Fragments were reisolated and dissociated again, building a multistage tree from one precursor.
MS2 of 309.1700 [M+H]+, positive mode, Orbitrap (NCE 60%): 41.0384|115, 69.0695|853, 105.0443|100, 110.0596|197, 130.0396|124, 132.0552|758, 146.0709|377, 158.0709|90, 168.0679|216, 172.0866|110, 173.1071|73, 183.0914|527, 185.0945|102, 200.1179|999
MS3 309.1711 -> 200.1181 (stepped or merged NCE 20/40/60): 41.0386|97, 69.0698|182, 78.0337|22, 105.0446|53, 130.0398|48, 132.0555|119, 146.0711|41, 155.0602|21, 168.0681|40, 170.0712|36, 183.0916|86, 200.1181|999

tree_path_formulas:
C18H21N4O+ -(C6H7NO)-> C12H14N3+
formula	C18H20N4O
smiles	C1CC(COc2ccncc2C)CCN1c1cccnc1C#N
